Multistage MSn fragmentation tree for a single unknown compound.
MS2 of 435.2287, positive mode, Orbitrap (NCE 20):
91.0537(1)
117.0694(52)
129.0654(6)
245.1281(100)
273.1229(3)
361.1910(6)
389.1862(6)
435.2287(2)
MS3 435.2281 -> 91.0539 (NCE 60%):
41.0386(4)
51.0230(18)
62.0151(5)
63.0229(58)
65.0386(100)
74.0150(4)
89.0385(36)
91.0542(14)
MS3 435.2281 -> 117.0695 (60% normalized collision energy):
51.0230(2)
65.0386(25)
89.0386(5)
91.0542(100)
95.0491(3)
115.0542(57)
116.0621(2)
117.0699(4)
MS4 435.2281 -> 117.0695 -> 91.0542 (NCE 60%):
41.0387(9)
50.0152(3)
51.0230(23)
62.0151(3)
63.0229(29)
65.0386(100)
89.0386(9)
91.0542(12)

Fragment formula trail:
C26H31N2O4+ -(C19H24N2O4)-> C7H7+
C26H31N2O4+ -(C17H22N2O4)-> C9H9+ -(C2H2)-> C7H7+
State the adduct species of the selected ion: [M+H-H2O]+
Composition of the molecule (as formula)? C26H32N2O5
Class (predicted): Peptoid-peptide hybrids
Q: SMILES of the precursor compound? CCOC(=O)C(CCc1ccccc1)NC(C)C(=O)N(CC(=O)O)C1Cc2ccccc2C1
Identify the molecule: Delapril
